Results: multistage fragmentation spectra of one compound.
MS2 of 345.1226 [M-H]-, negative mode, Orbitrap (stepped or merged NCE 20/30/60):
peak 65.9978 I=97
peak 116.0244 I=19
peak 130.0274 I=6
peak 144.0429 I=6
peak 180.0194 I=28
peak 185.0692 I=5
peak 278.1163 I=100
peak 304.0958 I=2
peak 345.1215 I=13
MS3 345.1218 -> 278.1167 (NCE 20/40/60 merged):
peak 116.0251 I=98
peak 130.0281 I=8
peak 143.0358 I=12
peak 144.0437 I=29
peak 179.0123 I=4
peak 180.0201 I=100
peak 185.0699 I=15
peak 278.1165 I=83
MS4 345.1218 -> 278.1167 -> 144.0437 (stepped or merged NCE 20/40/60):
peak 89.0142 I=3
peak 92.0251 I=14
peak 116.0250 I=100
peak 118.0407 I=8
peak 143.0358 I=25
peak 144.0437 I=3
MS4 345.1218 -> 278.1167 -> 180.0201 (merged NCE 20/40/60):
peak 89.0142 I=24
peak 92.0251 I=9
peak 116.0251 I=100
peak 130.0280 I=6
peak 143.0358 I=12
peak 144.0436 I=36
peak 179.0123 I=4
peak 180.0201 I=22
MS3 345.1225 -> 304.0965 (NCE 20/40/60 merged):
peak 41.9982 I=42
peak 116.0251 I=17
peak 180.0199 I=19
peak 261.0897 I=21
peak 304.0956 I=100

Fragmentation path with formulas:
C16H18ClN6O- -(C3HNO)-> C13H17ClN5- -(C6H13ClN)-> C7H4N4-
C16H18ClN6O- -(C3HNO)-> C13H17ClN5- -(C6H12N)-> C7H5ClN4-
C16H18ClN6O- -(C2H3N)-> C14H15ClN5O-
Q: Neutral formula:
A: C16H19ClN6O
Q: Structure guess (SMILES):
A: N1(C(=O)CC#N)CCC(C)C(N(C)c2nc(Cl)nc3[nH]ccc23)C1
